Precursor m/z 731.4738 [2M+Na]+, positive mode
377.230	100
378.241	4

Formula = C21H30N4O
Instrument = Bruker timsTOF Pro 2
Collision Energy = 20 eV
Ccs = 283.5
